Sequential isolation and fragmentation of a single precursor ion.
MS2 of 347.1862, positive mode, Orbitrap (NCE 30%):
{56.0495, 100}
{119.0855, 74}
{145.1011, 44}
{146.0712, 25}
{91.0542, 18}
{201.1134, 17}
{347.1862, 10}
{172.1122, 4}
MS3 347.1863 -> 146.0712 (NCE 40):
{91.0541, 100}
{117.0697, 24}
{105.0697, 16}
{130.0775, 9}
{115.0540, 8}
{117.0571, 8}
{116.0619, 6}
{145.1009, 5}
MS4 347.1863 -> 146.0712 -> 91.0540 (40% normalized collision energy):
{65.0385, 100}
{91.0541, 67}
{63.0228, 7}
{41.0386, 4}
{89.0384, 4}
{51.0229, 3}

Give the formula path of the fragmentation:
C21H23N4O+ -(C13H15NO)-> C8H8N3+ -(CHN3)-> C7H7+
1. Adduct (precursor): [M+H]+
2. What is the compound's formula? C21H22N4O
3. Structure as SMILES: CCC(C(=O)N1CC(n2cc(-c3ccccc3)nn2)C1)c1ccccc1
